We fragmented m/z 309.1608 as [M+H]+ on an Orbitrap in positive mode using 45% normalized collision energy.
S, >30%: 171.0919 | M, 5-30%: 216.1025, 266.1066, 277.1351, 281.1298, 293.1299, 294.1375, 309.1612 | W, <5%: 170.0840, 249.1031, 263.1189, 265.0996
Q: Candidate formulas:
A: C11H22ClFN6O (+2.5 ppm), C18H25ClO2 (-2.5 ppm), C19H20N2O2 (+3.4 ppm); 14 CHNOPSFCl formulas within 5 ppm
Q: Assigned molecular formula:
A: C19H20N2O2
Q: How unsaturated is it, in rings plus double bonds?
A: 11
Q: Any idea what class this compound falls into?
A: Methoxybenzenes
Q: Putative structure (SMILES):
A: n1cccc(C2=NCCCC2=Cc2ccc(OC)cc2OC)c1
Q: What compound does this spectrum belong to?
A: Gts-21
